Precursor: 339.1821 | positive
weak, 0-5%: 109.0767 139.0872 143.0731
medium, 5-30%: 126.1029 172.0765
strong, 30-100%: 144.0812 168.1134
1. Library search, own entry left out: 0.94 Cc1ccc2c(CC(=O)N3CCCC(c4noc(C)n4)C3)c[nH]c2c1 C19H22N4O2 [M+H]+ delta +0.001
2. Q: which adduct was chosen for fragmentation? [M+H]+
3. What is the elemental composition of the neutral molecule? C19H22N4O2
4. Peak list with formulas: 172.0765 C11H10NO+, 168.1134 C8H14N3O+, 144.0812 C10H10N+, 139.0872 C7H11N2O+, 126.1029 C6H12N3+, 109.0767 C6H9N2+
5. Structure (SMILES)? Cc1nc(C2CCCN(C(=O)Cc3c[nH]c4cccc(C)c34)C2)no1
6. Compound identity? 1-[3-(5-methyl-1,2,4-oxadiazol-3-yl)piperidin-1-yl]-2-(4-methyl-1H-indol-3-yl)ethan-1-one
7. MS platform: Bruker timsTOF Pro 2
8. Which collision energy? 40 eV
9. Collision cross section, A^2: 179.3
